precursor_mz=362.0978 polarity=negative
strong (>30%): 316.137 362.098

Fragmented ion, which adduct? [M+Cl]-. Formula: C19H21NO2S. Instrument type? Orbitrap ID-X. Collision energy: NCE 15/20/60 merged.
